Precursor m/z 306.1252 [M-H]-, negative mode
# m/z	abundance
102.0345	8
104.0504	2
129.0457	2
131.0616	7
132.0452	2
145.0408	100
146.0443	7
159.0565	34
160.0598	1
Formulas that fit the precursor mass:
C18H17N3O2 (+1.3 ppm), C13H18ClN7 (+4.1 ppm), C13H23FNO4P (-7.8 ppm), C15H21N3O2S (-9.7 ppm); 31 CHNOPSFCl formulas within 10 ppm
So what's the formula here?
C18H17N3O2
Main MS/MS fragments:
159.0565 C9H7N2O-; 145.0408 C8H5N2O-; 131.0616 C8H7N2-; 102.0345 C7H4N-
What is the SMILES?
Cc1cccc(C)c1NC(=O)Cn1cnc2ccccc2c1=O
Instrument:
Bruker timsTOF Pro 2
Which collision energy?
40 eV
CCS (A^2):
174.7
